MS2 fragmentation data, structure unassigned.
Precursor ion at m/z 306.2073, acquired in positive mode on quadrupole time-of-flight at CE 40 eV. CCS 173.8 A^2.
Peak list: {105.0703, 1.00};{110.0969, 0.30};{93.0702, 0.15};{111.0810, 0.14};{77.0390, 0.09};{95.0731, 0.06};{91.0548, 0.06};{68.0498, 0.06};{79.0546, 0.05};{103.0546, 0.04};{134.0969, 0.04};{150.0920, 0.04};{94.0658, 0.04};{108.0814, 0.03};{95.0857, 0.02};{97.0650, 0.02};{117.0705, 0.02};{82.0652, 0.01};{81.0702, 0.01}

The [M+H]+ assignment implies a neutral mass of 306.2073 - 1.0073 = 305.2000 Da.
Mass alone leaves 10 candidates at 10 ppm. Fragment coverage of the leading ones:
C11H27N7OS +0.8 ppm, 41%
C18H27NO3 +3.0 ppm, 100%
C16H24FN5 -5.1 ppm, 91%
m/z 150.0920 unexplained by C16H24FN5; explained by C18H27NO3 as C9H12NO+.
C18H27NO3 is favoured by the fragmentation data (+3.0 ppm; RDBE 6).
My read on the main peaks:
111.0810 C7H11O+, loss of C11H17NO2
110.0969 C7H12N+, loss of C11H16O3
105.0703 C8H9+, loss of C10H19NO3
95.0731 C6H9N+, loss of C12H19O3
93.0702 C7H9+, loss of C11H19NO3
91.0548 C7H7+, loss of C11H21NO3; benzyl/tropylium
77.0390 C6H5+, loss of C12H23NO3; phenyl
Likely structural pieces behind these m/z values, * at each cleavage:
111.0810 *CC1(O)CC(*)C1(C)C
105.0703 *C(C)c1ccccc1
93.0702 *C(*)c1ccccc1
91.0548 *C(*)c1ccccc1
Hence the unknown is CCOC1CC(O)(CNC(=O)C(C)c2ccccc2)C1(C)C, corresponding to C18H27NO3.
